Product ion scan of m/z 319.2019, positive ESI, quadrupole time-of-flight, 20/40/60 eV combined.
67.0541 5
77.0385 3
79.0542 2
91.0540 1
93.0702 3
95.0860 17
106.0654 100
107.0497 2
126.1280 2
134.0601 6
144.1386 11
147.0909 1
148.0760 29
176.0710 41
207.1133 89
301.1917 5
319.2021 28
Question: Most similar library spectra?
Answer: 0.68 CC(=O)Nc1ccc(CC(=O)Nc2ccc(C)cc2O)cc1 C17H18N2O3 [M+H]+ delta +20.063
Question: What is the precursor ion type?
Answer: [M+H]+
Question: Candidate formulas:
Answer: C18H26N2O3 (+0.9 ppm), C11H26N8OS (-1.3 ppm), C13H27ClN6O (+3.6 ppm), C16H23FN6 (-6.9 ppm), C14H22N8O (+9.3 ppm); 17 CHNOPSFCl formulas within 10 ppm
Question: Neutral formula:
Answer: C18H26N2O3
Question: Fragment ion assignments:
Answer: 207.1133 C11H15N2O2+, 176.0710 C10H10NO2+, 106.0654 C7H8N+
Question: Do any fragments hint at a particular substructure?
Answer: 77.0385 = phenyl
Question: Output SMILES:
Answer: c1cc(NC(C)=O)ccc1CC(=O)N(C)C1CCC(CO)CC1
